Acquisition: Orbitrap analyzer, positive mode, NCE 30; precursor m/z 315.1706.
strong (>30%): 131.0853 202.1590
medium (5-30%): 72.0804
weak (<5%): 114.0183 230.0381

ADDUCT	[M+H]+
FORMULA	C18H22N2O3
NAME	2-{[propyl(1,2,3,4-tetrahydronaphthalen-2-yl)amino]methyl}-1,3-oxazole-4-carboxylic acid
SMILES	CCCN(Cc1nc(C(=O)O)co1)C1CCc2ccccc2C1
